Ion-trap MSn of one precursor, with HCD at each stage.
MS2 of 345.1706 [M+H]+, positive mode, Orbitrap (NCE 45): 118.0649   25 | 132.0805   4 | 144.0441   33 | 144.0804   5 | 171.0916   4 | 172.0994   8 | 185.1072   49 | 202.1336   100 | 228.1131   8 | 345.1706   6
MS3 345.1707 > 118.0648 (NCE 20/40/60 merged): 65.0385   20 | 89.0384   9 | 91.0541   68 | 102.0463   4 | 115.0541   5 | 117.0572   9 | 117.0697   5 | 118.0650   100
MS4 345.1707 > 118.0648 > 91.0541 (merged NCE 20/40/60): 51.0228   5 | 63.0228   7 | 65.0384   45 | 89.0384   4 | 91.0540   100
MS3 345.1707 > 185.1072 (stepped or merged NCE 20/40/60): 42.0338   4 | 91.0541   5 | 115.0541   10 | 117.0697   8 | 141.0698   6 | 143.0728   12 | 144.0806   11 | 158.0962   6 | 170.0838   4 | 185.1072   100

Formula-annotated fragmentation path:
C21H21N4O+ -(C13H13N3O)-> C8H8N+ -(CHN)-> C7H7+
C21H21N4O+ -(C9H8N2O)-> C12H13N2+
Molecular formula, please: C21H20N4O. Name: N-{2-[4-(1-methyl-1H-pyrazol-5-yl)phenyl]ethyl}-1H-indole-2-carboxamide. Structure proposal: c1cnn(C)c1-c1ccc(CCNC(=O)c2cc3ccccc3[nH]2)cc1.
